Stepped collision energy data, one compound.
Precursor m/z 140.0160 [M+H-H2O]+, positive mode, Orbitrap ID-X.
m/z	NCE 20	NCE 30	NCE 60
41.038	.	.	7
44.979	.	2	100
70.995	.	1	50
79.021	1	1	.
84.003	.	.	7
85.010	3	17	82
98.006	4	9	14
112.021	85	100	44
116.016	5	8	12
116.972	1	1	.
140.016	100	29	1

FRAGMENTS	112.021 C5H6NS+, 98.006 C4H4NS+
FORMULA	C6H7NO2S
SMILES	O=C(O)CCc1cscn1
